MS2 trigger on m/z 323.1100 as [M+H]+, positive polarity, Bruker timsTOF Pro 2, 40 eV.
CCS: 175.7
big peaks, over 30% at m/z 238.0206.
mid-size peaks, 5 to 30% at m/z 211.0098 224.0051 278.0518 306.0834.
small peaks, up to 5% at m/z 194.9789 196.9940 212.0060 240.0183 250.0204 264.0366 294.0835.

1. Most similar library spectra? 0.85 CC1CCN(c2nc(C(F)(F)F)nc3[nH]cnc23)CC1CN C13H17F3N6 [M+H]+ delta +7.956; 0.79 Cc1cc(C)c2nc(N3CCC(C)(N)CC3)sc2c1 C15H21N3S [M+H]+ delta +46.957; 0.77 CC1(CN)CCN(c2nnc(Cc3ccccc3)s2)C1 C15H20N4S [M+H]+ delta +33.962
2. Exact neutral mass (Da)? 322.1019
3. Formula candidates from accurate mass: C13H18N6S2 (-2.2 ppm), C15H19ClN4S (+2.6 ppm), C9H15FN6O6 (-3.1 ppm); 66 CHNOPSFCl formulas within 10 ppm
4. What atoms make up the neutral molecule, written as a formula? C15H19ClN4S
5. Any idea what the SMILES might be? NC(C)C1CCCN(c2ccc(-c3ccc(Cl)s3)nn2)C1
6. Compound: 1-{1-[6-(5-chlorothiophen-2-yl)pyridazin-3-yl]piperidin-3-yl}ethan-1-amine
